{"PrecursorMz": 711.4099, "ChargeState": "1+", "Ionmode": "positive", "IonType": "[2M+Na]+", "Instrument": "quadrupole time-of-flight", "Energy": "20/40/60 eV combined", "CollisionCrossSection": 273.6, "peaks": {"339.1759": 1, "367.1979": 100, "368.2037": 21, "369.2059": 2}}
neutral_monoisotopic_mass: 344.2100. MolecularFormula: C20H28N2O3. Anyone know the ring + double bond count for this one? 8.
